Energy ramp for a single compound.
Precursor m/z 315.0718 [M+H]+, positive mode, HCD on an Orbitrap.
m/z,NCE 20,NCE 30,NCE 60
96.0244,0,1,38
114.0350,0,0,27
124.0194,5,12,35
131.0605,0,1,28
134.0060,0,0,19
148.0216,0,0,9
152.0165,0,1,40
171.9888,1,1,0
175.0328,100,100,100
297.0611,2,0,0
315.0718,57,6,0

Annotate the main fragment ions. 175.0328 C9H7N2S+; 124.0194 C6H3FNO+; 96.0244 C5H3FN+. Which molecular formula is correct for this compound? C15H11FN4OS. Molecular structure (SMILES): O=C(NCc1nccnc1-c1ccsc1)c1cncc(F)c1.
